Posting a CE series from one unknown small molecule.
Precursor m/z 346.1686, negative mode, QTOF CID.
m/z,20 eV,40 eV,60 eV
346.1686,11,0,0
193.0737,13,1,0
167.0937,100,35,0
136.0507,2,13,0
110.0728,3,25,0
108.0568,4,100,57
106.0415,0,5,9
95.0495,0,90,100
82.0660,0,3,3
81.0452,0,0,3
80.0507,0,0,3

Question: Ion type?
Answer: [M-H]-
Question: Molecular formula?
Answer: C17H22FN5O2
Question: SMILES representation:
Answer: CNC(=O)Cn1nc(NC(=O)NC(C)c2ccc(F)cc2C)cc1C
